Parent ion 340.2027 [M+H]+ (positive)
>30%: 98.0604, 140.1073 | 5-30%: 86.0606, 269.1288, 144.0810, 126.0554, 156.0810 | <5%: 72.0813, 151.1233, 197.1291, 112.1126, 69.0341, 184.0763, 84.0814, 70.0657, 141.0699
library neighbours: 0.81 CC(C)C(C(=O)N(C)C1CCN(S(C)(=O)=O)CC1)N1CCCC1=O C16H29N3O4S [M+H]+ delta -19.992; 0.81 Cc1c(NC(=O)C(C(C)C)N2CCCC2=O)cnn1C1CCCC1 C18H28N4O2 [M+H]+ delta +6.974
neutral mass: 339.1947
formula: C20H25N3O2
groups: amide; secondary amine; benzene ring; pyrrolidine
name: N-(naphthalen-1-yl)-2-{[2-(propan-2-yl)pyrrolidin-3-yl]formamido}acetamide
smiles: CC(C)C1NCCC1C(=O)NCC(=O)Nc1cccc2ccccc12
instrument: Bruker timsTOF Pro 2
collision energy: 40 eV
ccs: 190.3
